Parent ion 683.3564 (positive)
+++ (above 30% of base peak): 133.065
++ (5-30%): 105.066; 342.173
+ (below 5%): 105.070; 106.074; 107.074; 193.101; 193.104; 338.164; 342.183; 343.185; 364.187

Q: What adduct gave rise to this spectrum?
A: [2M+H]+
Q: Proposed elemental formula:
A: C19H23N3O3
Q: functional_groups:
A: amide, benzene ring, piperidine
Q: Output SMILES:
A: Cc1cc(C(=O)N2CCCC(NC(=O)c3c(C)cccc3C)C2)on1
Q: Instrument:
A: Bruker timsTOF Pro 2
Q: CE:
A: 40 eV
Q: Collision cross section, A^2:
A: 254.6
